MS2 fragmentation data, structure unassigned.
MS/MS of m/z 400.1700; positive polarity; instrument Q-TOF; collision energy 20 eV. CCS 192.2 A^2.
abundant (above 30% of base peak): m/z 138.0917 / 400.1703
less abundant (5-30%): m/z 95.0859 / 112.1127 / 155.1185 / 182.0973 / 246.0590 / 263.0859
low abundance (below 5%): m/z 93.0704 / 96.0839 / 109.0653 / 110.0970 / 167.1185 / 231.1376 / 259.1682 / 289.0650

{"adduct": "[M+H]+", "formula": "C21H25N3O3S", "smiles": "O=C(NCc1ccccc1NS(=O)(=O)c1ccccc1)N1CCCC12CCC2"}
